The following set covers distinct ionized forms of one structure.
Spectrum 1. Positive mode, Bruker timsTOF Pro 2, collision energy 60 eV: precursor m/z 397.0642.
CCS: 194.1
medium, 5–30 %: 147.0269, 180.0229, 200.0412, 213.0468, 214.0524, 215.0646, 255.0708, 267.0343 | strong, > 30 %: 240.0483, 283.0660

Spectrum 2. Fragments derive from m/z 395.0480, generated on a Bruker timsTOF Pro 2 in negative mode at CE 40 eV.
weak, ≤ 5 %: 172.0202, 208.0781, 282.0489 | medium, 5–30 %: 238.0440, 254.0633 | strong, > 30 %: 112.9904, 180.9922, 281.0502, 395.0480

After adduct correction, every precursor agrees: 396.0569 from 397.0642 as [M+H]+, 396.0553 from 395.0480 as [M-H]-.
Molecular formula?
C18H13ClN6OS
For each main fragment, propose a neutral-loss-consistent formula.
from the [M-H]- precursor, 281.0502 C14H9N4OS-, 238.0440 C13H8N3S-, 112.9904 C4H2ClN2-
Translate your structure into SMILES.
c1ccccc1-c1nc(NC(=O)c2ncncc2Cl)sc1-c1nccn1C
Library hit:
5-chloro-N-[5-(1-methyl-1H-imidazol-2-yl)-4-phenyl-1,3-thiazol-2-yl]pyrimidine-4-carboxamide
